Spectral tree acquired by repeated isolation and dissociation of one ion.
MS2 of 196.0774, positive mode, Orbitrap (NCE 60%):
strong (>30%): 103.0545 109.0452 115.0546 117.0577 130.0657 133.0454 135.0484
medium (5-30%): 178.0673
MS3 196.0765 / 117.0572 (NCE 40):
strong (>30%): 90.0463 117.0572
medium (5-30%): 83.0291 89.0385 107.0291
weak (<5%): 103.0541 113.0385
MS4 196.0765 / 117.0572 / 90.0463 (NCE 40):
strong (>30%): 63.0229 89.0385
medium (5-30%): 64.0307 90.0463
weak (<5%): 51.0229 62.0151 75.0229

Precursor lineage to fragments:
C10H11FNO2+, minus C2H4FO2 gives C8H7N+, minus CHN gives C7H6+
Question: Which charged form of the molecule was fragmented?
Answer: [M+H]+
Question: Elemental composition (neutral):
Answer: C10H10FNO2
Question: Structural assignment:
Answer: O=C(O)c1ccc(F)c2c1CNCC2
